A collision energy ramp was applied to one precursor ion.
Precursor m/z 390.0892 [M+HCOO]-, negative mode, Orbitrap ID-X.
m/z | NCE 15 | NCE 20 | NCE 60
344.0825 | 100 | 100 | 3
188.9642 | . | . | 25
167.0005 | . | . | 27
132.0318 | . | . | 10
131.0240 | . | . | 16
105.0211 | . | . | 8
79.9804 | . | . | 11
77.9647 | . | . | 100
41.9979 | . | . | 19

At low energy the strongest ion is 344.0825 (C14H19ClN3O3S-), but at high energy 77.9647 (NO2S-) outgrows it.
Fragments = 344.0825 C14H19ClN3O3S-, 131.0240 C7H3N2O-, 79.9804 H2NO2S-, 77.9647 NO2S-, 41.9979 CNO-
Formula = C14H20ClN3O3S
Class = Benzenoids > Benzene and substituted derivatives > Benzenesulfonamides
Smiles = CC1CCCC(C)N1NC(=O)c1ccc(Cl)c(S(N)(=O)=O)c1
Name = clopamide
